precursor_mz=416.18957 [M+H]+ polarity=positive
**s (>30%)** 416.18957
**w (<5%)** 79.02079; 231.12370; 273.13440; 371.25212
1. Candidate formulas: C16H35ClN3O3PS (-0.6 ppm), C21H23F2N5O2 (+0.8 ppm), C16H26F5N5S (-1.5 ppm), C16H32ClFN3O4P (+4.8 ppm); 54 CHNOPSFCl formulas within 5 ppm
2. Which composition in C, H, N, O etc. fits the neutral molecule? C21H23F2N5O2
3. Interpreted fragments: 231.12370 C12H15N4O+
4. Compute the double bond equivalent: 12
5. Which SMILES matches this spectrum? Cc1nn(-c2nc(=O)c(C)c(C)[nH]2)c(C)c1CCC(=O)NCc1c(F)cccc1F
6. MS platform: Orbitrap ID-X
7. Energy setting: 20% (normalized)
